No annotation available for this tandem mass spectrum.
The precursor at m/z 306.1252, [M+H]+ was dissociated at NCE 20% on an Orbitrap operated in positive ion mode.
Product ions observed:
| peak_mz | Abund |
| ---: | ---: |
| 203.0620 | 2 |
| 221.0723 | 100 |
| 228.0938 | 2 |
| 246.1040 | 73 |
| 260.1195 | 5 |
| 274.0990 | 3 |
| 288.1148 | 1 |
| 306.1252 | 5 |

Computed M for [M+H]+: 306.1252 - 1.0073 = 305.1179
Accurate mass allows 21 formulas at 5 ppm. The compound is C15H16FN3O3 (+1.2 ppm, 9 rings plus double bonds).
Breaking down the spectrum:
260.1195 C14H15FN3O+, loss of formic acid (or H2O + CO) (CH2O2)
246.1040 C13H13FN3O+, loss of C2H4O2
Give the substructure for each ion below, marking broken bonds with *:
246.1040 *C(C)NC(=O)c1cc(C)n(-c2cccc(F)c2)n1
Structure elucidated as COC(=O)C(C)NC(=O)c1cc(C)n(-c2cccc(F)c2)n1; its formula is C15H16FN3O3.
